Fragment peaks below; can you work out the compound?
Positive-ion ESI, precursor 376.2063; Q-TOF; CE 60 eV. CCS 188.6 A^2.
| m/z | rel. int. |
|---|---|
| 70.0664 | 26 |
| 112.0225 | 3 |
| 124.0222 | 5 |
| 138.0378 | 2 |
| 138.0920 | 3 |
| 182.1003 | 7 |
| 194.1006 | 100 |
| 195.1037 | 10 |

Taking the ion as [M+H]+, the neutral mass is 376.2063 - 1.0073 = 375.1990 Da.
Q: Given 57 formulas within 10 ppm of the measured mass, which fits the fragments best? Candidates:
C17H30FN3O3S -0.4 ppm, 84%
C18H34NO3PS -1.8 ppm, 84%
C20H29N3O2S +2.6 ppm, 84%
C17H33N3O2S2 -6.4 ppm, 84%
The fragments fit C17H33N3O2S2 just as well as C20H29N3O2S, but the true formula is C20H29N3O2S (+2.6 ppm, RDBE 8).
Observed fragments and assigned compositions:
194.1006 C11H16NS+, loss of C9H14N2O2
182.1003 C10H16NS+, loss of C10H14N2O2
124.0222 C6H6NS+, loss of C14H24N2O2
112.0225 C5H6NS+, loss of C15H24N2O2
70.0664 C4H8N+, loss of C16H22N2O2S; pyrrolinium (proline/pyrrolidine immonium)
Fragmentation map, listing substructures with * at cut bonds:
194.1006 *CCc1nc(C2CCCCC2)cs1
182.1003 *Cc1nc(C2CCCCC2)cs1
112.0225 *CCc1nc(*)cs1
70.0664 *C1CCCN1*
Note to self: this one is s1cc(C2CCCCC2)nc1CCNC(=O)C1CCCN1C(=O)C1CC1, C20H29N3O2S.
